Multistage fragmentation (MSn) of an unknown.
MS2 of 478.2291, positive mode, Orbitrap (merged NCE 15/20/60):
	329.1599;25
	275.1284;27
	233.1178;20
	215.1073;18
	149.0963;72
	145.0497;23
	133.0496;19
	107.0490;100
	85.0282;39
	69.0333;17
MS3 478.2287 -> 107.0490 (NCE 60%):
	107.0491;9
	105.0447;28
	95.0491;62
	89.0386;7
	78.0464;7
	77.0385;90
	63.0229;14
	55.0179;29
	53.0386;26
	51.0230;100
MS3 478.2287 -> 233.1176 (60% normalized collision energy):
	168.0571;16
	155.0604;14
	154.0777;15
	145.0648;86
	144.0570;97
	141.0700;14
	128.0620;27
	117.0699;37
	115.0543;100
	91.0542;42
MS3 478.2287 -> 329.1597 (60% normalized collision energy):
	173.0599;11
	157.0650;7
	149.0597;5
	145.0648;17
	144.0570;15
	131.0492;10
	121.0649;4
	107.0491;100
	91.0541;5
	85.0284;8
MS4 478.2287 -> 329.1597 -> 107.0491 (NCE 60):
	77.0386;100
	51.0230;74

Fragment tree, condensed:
C21H36NO11+ -(C14H29NO10)-> C7H7O+
C21H36NO11+ -(C7H19NO8)-> C14H17O3+
C21H36NO11+ -(C5H11NO4)-> C16H25O7+ -(C9H18O6)-> C7H7O+
Which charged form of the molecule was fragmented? [M+NH4]+. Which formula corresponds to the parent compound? C21H32O11. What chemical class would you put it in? Lipids and lipid-like molecules > Fatty Acyls > Fatty acyl glycosides. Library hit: 6''-Arabinosylrhododendrin. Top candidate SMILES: O(C(C)CCc1ccc(O)cc1)C1OC(COC2OC(CO)C(O)C2O)C(O)C(O)C1O.
